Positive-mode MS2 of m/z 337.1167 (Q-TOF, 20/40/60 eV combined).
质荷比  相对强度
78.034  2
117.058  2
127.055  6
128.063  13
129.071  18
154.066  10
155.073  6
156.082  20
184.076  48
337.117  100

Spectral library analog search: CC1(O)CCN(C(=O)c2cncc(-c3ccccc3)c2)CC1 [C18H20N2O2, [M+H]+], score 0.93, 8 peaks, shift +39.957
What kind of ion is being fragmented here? [M+H]+
Formula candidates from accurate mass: C14H16F4N2O3 (-0.8 ppm), C17H15F3N2O2 (+2.6 ppm), C11H20N4O6S (-2.8 ppm); 82 CHNOPSFCl formulas within 10 ppm
Determine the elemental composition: C17H15F3N2O2
Major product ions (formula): 155.073 C11H9N+
In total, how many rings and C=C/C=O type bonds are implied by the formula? 10
Annotated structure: O=C(c1cncc(-c2ccccc2)c1)N1CCC(O)(C(F)(F)F)C1
